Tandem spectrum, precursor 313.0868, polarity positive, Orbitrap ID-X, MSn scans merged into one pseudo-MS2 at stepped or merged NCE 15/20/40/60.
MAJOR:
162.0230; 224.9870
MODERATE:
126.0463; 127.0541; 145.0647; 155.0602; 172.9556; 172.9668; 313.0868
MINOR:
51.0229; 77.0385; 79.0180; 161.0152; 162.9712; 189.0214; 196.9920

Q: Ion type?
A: [M+H]+
Q: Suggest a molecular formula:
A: C15H18Cl2N2O
Q: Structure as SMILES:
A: CN(C)CCNCc1ccc(-c2cc(Cl)cc(Cl)c2)o1
